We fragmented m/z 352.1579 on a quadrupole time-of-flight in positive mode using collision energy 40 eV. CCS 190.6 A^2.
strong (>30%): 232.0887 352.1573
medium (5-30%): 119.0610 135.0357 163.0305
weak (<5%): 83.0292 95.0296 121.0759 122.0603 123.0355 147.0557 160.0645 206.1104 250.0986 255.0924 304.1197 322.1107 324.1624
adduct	[M+H]+
formula	C19H18FN5O
fragments	232.0887 C12H11FN3O+, 147.0557 C8H7N2O+
rdbe	13
smiles	CCCc1nc(C(=O)N2CCc3cnccc32)nn1-c1ccccc1F
